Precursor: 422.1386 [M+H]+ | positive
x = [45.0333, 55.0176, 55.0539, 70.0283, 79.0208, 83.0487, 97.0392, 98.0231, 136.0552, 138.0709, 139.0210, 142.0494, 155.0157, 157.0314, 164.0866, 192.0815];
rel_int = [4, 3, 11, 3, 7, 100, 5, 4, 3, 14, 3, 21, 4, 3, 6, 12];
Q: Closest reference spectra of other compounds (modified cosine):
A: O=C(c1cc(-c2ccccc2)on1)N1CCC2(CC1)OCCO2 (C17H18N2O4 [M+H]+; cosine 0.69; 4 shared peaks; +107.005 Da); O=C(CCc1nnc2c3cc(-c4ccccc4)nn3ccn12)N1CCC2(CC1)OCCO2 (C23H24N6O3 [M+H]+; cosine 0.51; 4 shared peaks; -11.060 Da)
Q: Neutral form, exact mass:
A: 421.1308
Q: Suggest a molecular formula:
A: C19H23N3O6S
Q: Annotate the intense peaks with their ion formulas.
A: 157.0314 C7H9O2S+, 155.0157 C7H7O2S+, 142.0494 C6H8NO3+, 139.0210 C7H7OS+, 97.0392 C4H5N2O+, 83.0487 C5H7O+, 55.0539 C4H7+, 45.0333 C2H5O+
Q: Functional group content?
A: amide, sulfone, benzene ring, piperidine
Q: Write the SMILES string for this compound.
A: Cc1ccc(S(=O)(=O)CCc2noc(C(=O)N3CCC4(CC3)OCCO4)n2)cc1
Q: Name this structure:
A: 8-{3-[2-(4-METHYLBENZENESULFONYL)ETHYL]-1,2,4-OXADIAZOLE-5-CARBONYL}-1,4-DIOXA-8-AZASPIRO[4.5]DECANE
Q: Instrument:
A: Orbitrap ID-X
Q: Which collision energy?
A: 60% (normalized)
